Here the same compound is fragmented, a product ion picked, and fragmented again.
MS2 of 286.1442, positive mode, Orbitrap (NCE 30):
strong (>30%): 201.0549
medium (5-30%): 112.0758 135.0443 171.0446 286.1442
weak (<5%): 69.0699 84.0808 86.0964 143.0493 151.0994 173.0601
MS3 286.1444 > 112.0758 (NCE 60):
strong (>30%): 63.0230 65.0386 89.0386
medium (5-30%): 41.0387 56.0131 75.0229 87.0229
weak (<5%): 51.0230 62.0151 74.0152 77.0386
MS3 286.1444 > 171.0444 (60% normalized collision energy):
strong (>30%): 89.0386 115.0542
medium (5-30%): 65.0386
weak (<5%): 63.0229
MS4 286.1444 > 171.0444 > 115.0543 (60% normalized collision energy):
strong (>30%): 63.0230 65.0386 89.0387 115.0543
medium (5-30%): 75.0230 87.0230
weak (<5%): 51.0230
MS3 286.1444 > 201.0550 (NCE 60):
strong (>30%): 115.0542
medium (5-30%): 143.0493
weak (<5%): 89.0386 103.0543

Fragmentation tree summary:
C17H20NO3+ -(C11H10O2)-> C6H10NO+
C17H20NO3+ -(C6H13NO)-> C11H7O2+ -(C2O2)-> C9H7+
C17H20NO3+ -(C5H11N)-> C12H9O3+
adduct	[M+H]+
formula	C17H19NO3
class	Alkaloids and derivatives
smiles	O=C(C=CC=Cc1ccc2c(c1)OCO2)N1CCCCC1
name	piperine
